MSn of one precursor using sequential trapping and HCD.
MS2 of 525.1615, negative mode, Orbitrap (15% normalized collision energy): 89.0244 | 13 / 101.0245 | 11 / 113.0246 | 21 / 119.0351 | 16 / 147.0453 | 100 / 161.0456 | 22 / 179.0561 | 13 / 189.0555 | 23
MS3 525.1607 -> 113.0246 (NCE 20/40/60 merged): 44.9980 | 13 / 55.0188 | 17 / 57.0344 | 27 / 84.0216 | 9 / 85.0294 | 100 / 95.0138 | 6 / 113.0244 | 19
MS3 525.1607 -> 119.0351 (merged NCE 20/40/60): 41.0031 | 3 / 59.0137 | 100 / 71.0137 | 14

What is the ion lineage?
C24H29O13- -(C19H24O10)-> C5H5O3-
C24H29O13- -(C20H22O9)-> C4H7O4-
Determine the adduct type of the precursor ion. [M+HCOO]-
Best-fit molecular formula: C23H28O11
Identify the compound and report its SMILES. COC(=O)C1=CC(O)C(O)C(OC2OC(CO)C(O)C(O)C2OC(=O)C=Cc2ccccc2)C1
